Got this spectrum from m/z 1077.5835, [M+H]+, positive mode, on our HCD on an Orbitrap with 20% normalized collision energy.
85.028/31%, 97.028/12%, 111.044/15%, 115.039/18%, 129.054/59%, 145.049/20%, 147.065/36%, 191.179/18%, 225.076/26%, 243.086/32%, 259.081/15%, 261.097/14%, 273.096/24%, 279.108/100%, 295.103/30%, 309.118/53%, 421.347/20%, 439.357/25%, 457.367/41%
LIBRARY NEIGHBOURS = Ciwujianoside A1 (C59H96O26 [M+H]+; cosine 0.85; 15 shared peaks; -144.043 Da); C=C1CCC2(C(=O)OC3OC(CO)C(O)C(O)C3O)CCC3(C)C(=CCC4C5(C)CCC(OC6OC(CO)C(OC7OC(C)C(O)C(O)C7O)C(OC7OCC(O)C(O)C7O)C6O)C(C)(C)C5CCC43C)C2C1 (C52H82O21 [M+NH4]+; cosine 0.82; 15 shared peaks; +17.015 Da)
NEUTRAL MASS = 1076.5767
FORMULA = C53H88O22
FRAGMENTS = 309.118 C12H21O9+, 279.108 C11H19O8+, 129.054 C6H9O3+
CLASS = Lipids and lipid-like molecules > Prenol lipids > Triterpenoids
SMILES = CC1OC(OC2C(OC3COC(OC4CCC5(C)C(CCC6(C)C5CCC57OCC8(CCC(C)(CO)CC85)C(O)CC67C)C4(C)C)C(OC4OC(CO)C(O)C(O)C4O)C3O)OC(CO)C(O)C2O)C(O)C(O)C1O
NAME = ardisicrenoside A
REPORTED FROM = Ardisia japonica, Ardisia crenata, among others
